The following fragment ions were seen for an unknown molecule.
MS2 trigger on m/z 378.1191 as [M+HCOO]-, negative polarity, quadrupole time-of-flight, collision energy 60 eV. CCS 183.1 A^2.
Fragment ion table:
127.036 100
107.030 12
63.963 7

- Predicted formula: C15H21F2NO3S
- Identify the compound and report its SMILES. CC(C)(C)N(CCS(C)(=O)=O)C(=O)Cc1ccc(F)c(F)c1
